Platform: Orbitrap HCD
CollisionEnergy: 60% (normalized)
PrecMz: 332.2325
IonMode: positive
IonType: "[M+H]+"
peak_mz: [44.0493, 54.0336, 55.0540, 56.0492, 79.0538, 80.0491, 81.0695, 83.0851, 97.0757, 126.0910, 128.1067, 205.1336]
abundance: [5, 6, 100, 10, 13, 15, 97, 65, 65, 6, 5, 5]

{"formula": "C19H29N3O2", "fragments": "97.0757 C5H9N2+; 81.0695 C6H9+; 55.0540 C4H7+", "rdbe": "7", "smiles": "O=C(CC1CCCC1)NC1CCC(c2nc(CC3CC3)no2)CC1"}
